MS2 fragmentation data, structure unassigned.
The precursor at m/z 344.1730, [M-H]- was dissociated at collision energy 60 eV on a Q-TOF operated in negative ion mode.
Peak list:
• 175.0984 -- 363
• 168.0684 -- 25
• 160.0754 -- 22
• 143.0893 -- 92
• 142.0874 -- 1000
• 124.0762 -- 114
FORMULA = C17H23N5O3
GROUPS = carboxylic acid, urea, pyridine
SMILES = CC(C)c1nnc2ccc(NC(=O)NC3CCC(C(=O)O)CC3)cn12
